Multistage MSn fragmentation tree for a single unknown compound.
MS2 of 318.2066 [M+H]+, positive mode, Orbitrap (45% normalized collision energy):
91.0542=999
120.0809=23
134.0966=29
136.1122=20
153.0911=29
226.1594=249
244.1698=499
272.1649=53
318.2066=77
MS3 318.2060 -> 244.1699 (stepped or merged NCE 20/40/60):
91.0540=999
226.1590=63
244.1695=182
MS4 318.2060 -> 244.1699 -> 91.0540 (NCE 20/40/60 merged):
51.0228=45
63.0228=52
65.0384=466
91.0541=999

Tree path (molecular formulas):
C19H28NO3+ -(C3H6O2)-> C16H22NO+ -(C9H15NO)-> C7H7+
FORMULA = C19H27NO3
SMILES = CCOC(=O)C12CCC(O)CC1CCN(Cc1ccccc1)C2
